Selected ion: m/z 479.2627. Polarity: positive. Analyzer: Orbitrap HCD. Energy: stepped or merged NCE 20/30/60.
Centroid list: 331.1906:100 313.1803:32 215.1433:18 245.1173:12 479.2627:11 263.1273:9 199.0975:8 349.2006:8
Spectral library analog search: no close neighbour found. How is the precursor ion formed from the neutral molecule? [M+H]+. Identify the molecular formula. C26H38O8. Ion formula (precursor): C26H39O8+. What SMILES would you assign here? CC(=O)OC1C(OC(=O)C(C)C)C2(C)OC3(CCC2(C)C2CCCC4(CO4)C12C)COC(=O)C3.
